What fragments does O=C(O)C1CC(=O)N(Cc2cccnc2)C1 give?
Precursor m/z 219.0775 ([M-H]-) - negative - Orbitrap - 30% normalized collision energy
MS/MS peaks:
big peaks: m/z 103.0298 [C6H3N2-], 133.0402 [C7H5N2O-], 175.0871 [C10H11N2O-], 219.0769 [C11H11N2O3-]
mid-size peaks: m/z 41.9981 [CNO-], 99.0084 [C4H3O3-], 105.0454 [C6H5N2-], 119.0246, 189.0663 [C10H9N2O2-]
small peaks: m/z 92.0138 [C5H2NO-]
